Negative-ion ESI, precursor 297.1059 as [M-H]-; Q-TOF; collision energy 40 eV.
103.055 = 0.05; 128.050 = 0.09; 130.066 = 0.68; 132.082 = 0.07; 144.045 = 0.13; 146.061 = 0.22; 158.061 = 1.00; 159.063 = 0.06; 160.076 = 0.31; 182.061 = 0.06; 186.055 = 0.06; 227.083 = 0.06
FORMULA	C14H16F2N2O3
FRAGMENTS	160.076 C10H10NO-, 158.061 C10H8NO-, 146.061 C9H8NO-, 144.045 C9H6NO-, 130.066 C9H8N-
GROUPS	amide, lactam, alcohol, benzene ring
SMILES	C(F)(F)(CO)CNC(=O)C1CC(=O)N(C)c2ccccc21
NAME	N-(2,2-difluoro-3-hydroxypropyl)-1-methyl-2-oxo-1,2,3,4-tetrahydroquinoline-4-carboxamide
